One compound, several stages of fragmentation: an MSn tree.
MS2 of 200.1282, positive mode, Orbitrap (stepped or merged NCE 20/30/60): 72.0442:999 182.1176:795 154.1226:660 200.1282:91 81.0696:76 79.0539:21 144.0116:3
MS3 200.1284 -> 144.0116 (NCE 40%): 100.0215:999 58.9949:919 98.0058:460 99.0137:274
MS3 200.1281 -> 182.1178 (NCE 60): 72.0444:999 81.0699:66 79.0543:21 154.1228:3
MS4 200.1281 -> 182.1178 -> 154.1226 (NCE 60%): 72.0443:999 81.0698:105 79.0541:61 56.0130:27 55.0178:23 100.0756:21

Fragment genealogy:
C10H18NO3+ -(H2O)-> C10H16NO2+ -(CO)-> C9H16NO+
Which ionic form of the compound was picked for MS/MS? [M+H]+
Which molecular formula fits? C10H17NO3
SMILES: C1(C(=O)O)CCC(C(=O)N(C)C)CC1
